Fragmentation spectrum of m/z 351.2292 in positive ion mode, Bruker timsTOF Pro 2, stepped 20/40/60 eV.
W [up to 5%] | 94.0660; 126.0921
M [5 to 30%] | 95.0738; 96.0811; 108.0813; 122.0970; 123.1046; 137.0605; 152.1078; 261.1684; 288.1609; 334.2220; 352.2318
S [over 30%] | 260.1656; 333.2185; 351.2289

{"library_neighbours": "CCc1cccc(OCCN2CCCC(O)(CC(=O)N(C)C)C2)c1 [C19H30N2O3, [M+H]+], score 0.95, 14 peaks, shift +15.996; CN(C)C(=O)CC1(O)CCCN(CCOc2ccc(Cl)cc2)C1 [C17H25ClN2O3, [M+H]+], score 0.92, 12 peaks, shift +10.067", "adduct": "[M+H]+", "formula": "C19H30N2O4", "fragments": "333.2185 C19H29N2O3+, 260.1656 C16H22NO2+, 123.1046 C8H13N+", "groups": "amide, alcohol, tertiary amine, benzene ring, piperidine", "smiles": "CCOc1ccccc1OCCN1CCCC(O)(CC(=O)N(C)C)C1"}
